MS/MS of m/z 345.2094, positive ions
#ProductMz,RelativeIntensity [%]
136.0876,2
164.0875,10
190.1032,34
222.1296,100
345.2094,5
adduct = [M+H]+
formula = C19H25FN4O
smiles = COC1CCN(c2ccc(F)cc2CN(C)c2nccc(C)n2)CC1
instrument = Bruker timsTOF Pro 2
collision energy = 20 eV
ccs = 179.0
